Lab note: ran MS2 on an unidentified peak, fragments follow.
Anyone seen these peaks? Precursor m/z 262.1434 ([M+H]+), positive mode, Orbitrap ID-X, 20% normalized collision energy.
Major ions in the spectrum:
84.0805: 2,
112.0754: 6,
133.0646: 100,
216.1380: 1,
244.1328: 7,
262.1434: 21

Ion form [M+H]+; neutral M computed as 262.1434 - 1.0073 = 261.1361.
Mass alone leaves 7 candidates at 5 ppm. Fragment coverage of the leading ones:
C15H19NO3 -1.4 ppm, 100%
C10H20ClN5O +1.9 ppm, 7%
C9H20N5O2P +2.5 ppm, 7%
C8H16FN7O2 +4.5 ppm, 93%
Fragments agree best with C15H19NO3, which has 7 rings plus double bonds and a -1.4 ppm error.
Here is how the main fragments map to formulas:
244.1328 C15H18NO2+, loss of water (H2O)
133.0646 C9H9O+, loss of C6H11NO2
112.0754 C6H10NO+, loss of C9H10O2
The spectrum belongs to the C15H19NO3 compound Cc1cc(C)cc(C(=O)N2CCCC(C(=O)O)C2)c1.
